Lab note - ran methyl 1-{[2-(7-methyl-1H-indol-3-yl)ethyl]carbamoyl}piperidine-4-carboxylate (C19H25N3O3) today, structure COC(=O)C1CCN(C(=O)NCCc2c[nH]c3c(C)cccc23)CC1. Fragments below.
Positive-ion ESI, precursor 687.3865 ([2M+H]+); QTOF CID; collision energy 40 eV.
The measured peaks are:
142.0840 (0.07); 144.1030 (0.95); 158.0977 (0.27); 170.0794 (0.07); 170.0844 (0.07); 201.1034 (0.25); 344.1973 (1.00)
CCS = 261.0
